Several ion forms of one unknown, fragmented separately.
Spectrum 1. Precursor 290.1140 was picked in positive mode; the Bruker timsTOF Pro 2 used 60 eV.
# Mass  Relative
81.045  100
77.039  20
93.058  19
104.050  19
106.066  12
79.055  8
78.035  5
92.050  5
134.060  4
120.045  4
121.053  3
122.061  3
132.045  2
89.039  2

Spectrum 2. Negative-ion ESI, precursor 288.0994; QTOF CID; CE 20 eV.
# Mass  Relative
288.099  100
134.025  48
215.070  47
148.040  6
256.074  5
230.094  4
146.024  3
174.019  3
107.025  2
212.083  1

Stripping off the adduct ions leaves 289.1067 from 290.1140 as [M+H]+; 289.1067 from 288.0994 as [M-H]-.
{"formula": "C14H15N3O4", "fragments": "from the [M+H]+ precursor, 106.066 C7H8N+, 104.050 C7H6N+, 93.058 C6H7N+, 81.045 C4H5N2+, 77.039 C6H5+", "smiles": "COC(=O)COc1cccc(NC(=O)Cn2cccn2)c1", "name": "methyl 2-{3-[2-(1H-pyrazol-1-yl)acetamido]phenoxy}acetate"}
